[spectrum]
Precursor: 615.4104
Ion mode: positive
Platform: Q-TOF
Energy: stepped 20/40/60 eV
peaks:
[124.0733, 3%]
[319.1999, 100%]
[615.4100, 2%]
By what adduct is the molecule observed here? [2M+Na]+. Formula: C16H28N2O3. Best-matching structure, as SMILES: CCOC1CC(NC(=O)N(CCO)C2CC2)C12CCCC2.
